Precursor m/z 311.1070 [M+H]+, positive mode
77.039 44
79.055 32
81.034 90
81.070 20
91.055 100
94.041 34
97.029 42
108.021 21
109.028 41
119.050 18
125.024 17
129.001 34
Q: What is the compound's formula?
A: C14H18N2O4S
Q: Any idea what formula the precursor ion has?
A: C14H19N2O4S+
Q: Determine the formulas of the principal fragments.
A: 119.050 C8H7O+, 91.055 C7H7+, 77.039 C6H5+
Q: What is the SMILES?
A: c1(S(=O)(=O)n2ccc(C)n2)cc(OCC)ccc1OCC
Q: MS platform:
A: Bruker timsTOF Pro 2
Q: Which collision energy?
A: 60 eV
